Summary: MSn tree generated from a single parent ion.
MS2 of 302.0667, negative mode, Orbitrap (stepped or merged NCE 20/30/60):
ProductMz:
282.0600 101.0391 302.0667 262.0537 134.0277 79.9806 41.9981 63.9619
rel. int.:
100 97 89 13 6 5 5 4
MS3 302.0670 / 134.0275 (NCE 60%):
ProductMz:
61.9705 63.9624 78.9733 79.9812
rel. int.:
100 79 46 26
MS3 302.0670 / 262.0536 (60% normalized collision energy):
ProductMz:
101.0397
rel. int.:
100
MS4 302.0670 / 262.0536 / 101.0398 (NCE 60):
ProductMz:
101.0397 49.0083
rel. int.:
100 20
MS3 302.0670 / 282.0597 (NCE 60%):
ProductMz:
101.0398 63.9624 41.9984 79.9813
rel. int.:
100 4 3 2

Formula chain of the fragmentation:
C13H14F2NO3S-, minus C9H6F2O gives C4H8NO2S-
C13H14F2NO3S-, minus F2H2 gives C13H12NO3S-, minus C5H7NO3S gives C8H5-
C13H14F2NO3S-, minus FH gives C13H13FNO3S-
Which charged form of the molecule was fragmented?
[M-H]-
Write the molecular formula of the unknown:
C13H15F2NO3S
Structural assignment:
CC1(S(=O)(=O)NC(=O)C(F)(F)Cc2ccccc2)CC1
